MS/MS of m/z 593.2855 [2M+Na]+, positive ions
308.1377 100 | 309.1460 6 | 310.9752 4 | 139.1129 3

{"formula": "C16H19N3O2", "fragments": "308.1377 C16H19N3NaO2+", "groups": "methoxy; benzene ring; pyrrolidine; pyrimidine", "smiles": "COc1cc(OC)nc(N2CCC(c3ccccc3)C2)n1", "instrument": "Bruker timsTOF Pro 2", "collision_energy": "stepped 20/40/60 eV", "ccs": "231.6"}
